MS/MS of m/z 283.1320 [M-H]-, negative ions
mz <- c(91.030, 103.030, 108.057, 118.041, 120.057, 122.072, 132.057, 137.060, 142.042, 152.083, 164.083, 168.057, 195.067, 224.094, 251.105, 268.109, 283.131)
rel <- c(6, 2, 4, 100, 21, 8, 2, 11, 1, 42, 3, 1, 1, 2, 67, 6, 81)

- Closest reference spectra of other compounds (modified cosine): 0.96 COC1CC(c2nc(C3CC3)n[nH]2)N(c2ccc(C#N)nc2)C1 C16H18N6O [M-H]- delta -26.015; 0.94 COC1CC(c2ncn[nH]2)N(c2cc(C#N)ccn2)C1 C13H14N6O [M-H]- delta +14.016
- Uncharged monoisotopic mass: 284.1386
- Candidate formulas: C11H25FN2OS2 (+0.2 ppm), C11H17FN6O2 (-1.5 ppm), C14H16N6O (+2.5 ppm), C16H25ClS (+9.6 ppm); 26 CHNOPSFCl formulas within 10 ppm
- Based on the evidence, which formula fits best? C14H16N6O
- Which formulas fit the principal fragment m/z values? 251.105 C13H11N6-, 152.083 C7H10N3O-, 122.072 C6H8N3-, 120.057 C6H6N3-, 118.041 C6H4N3-
- Functional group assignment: methoxy; nitrile; pyridine; pyrrolidine
- Proposed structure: COC1CC(c2nc(C)n[nH]2)N(c2ccc(C#N)nc2)C1
- MS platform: Bruker timsTOF Pro 2
- Which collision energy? stepped 20/40/60 eV
- Collision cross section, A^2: 169.1
